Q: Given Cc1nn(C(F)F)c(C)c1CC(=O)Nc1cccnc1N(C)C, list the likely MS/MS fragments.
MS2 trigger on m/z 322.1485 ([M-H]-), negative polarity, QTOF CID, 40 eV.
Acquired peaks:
<pre>
> 78.034 [9] "C5H4N-"
> 91.057 [6]
> 96.024 [2]
> 104.038 [8]
> 107.063 [2]
> 109.077 [85] "C6H9N2-"
> 119.061 [91] "C7H7N2-"
> 136.088 [11] "C7H10N3-"
> 137.051 [5] "C7H6FN2-"
> 139.067 [100] "C7H8FN2-"
> 145.041 [4] "C8H5N2O-"
> 165.047 [8] "C8H6FN2O-"
> 199.052 [3]
> 322.154 [4]
</pre>
CCS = 174.9
